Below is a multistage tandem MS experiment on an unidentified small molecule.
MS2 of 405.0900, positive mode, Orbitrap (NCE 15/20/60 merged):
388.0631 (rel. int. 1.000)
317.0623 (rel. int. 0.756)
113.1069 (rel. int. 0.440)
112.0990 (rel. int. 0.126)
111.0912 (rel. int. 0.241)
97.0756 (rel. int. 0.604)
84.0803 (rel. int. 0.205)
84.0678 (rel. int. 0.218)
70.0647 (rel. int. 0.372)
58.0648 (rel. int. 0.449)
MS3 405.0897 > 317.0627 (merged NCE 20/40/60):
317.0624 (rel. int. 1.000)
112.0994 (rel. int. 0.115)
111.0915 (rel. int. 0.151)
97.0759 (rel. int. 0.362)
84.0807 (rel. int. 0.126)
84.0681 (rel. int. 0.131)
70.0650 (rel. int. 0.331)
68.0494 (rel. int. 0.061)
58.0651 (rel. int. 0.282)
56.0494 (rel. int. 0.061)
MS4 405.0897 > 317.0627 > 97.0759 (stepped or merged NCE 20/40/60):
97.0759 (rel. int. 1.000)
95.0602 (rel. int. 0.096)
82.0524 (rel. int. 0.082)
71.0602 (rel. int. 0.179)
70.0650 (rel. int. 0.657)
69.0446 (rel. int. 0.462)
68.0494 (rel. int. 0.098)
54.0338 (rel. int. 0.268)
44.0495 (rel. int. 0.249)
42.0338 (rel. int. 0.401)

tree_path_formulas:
C14H21N4O6S2+ -(C2H4N2O2)-> C12H17N2O4S2+ -(C7H8O4S2)-> C5H9N2+
Question: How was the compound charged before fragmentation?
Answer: [M+H]+
Question: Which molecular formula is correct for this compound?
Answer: C14H20N4O6S2
Question: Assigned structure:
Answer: COC(=O)c1csc(S(=O)(=O)N2CCN(C(C)C(=O)NC(N)=O)CC2)c1
